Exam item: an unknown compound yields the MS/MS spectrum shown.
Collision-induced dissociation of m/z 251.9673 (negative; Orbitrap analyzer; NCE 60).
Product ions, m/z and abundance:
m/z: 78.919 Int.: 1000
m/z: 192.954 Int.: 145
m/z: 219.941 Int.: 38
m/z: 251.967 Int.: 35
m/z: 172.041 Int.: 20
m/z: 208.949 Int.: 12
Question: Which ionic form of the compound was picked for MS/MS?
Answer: [M-H]-
Question: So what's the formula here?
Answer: C10H8BrNO2
Question: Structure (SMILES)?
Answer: COC(=O)c1c[nH]c2ccc(Br)cc12
Question: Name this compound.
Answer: Methyl 5-bromo-1H-indole-3-carboxylate
